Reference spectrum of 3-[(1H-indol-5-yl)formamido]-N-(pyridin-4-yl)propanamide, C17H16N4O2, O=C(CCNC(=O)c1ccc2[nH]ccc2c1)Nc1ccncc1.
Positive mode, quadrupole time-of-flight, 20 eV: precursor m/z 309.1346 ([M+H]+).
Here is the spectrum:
95.0613 [100] <C5H7N2+>; 96.0471 [4]; 144.0453 [43] <C9H6NO+>; 149.0718 [53] <C8H9N2O+>; 215.0823 [31] <C12H11N2O2+>; 309.1357 [56] <C17H17N4O2+>
CCS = 179.5
